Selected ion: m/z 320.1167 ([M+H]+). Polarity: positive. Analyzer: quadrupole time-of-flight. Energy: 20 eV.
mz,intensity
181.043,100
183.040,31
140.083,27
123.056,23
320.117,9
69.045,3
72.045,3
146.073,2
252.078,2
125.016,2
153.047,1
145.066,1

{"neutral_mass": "319.1088", "precursor_ion": "C16H19ClN3O2+", "fragments": "181.043 C10H10ClO+; 140.083 C6H10N3O+; 69.045 C3H5N2+", "formula": "C16H18ClN3O2", "rdbe": "9", "groups": "amide; benzene ring; pyrazole; aryl chloride", "smiles": "O=C(CCn1cccn1)NC1CCCOc2cc(Cl)ccc21"}
